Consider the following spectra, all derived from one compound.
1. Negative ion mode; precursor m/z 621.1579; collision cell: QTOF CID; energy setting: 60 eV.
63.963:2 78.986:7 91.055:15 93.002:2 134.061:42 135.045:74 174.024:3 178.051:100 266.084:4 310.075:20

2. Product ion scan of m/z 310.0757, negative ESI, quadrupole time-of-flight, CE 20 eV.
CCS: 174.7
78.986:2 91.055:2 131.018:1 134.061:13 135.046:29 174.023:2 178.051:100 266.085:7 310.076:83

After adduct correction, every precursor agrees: 311.0826 from 621.1579 as [2M-H]-, 311.0830 from 310.0757 as [M-H]-.
FORMULA	C14H17NO5S
FRAGMENTS	from the [M-H]- precursor, 266.085 C13H16NO3S-; 178.051 C9H8NO3-; 135.046 C8H7O2-; 134.061 C8H8NO-
SMILES	O=C(Cc1cccc(C(=O)O)c1)NC1CCCS(=O)(=O)C1
